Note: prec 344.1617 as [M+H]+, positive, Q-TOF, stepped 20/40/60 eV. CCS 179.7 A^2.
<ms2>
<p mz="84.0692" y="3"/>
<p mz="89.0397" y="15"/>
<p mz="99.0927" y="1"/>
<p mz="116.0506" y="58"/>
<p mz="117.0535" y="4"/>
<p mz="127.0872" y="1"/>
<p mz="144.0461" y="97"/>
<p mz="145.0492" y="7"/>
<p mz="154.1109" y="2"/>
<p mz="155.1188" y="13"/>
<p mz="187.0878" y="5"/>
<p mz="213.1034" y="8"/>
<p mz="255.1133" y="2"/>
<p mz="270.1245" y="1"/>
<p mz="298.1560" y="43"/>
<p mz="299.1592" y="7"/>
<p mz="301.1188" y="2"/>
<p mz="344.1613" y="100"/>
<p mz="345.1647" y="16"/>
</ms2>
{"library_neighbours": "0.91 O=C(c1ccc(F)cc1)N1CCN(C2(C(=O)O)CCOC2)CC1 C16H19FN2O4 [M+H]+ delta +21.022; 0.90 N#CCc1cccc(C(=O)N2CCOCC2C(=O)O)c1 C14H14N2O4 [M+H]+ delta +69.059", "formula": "C18H21N3O4", "smiles": "N#CCc1cccc(C(=O)N2CCN(C3(C(=O)O)CCOC3)CC2)c1", "name": "3-{4-[3-(cyanomethyl)benzoyl]piperazin-1-yl}oxolane-3-carboxylic acid"}
